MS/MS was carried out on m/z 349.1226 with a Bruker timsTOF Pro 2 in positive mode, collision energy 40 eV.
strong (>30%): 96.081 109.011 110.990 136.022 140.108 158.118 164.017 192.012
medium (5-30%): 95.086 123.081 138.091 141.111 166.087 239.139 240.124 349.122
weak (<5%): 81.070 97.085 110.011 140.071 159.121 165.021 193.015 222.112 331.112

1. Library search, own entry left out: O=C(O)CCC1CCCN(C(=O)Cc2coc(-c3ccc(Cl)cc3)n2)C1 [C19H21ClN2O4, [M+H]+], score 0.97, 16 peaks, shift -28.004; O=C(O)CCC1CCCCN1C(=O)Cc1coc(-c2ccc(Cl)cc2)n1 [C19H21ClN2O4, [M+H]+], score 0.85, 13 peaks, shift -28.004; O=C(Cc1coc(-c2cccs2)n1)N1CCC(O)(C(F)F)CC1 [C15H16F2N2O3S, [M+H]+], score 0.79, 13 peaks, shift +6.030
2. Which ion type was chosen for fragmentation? [M+H]+
3. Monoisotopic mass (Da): 348.1144
4. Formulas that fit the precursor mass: C17H20N2O4S (+2.7 ppm), C13H19F2N4O3P (-2.8 ppm), C16H22ClFO5 (+3.9 ppm), C18H21FN2S2 (+6.6 ppm), C13H13F5N6 (+9.0 ppm); 95 CHNOPSFCl formulas within 10 ppm
5. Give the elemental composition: C17H20N2O4S
6. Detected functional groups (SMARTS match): carboxylic acid; amide; piperidine; thiophene
7. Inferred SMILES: O=C(O)CCC1CCCN(C(=O)Cc2coc(-c3cccs3)n2)C1
8. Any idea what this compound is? 3-(1-{2-[2-(thiophen-2-yl)-1,3-oxazol-4-yl]acetyl}piperidin-3-yl)propanoic acid
